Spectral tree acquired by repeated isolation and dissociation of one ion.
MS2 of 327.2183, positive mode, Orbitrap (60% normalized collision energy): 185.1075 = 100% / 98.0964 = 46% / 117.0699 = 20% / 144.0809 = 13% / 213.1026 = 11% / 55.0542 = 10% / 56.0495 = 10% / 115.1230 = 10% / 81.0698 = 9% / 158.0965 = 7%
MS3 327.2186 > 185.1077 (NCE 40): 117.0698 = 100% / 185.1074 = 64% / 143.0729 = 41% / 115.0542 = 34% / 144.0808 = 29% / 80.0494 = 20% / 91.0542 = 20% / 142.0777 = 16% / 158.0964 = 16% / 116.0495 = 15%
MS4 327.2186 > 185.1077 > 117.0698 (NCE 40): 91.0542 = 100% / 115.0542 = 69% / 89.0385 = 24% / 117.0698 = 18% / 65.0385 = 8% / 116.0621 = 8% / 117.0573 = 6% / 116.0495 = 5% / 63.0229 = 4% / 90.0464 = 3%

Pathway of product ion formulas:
C19H27N4O+ -(C7H14N2O)-> C12H13N2+
Q: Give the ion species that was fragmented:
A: [M+H]+
Q: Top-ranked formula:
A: C19H26N4O
Q: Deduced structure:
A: N1(C(=O)Cc2ccc(-n3nc(C)cc3C)cc2)CC(CN)CC1C
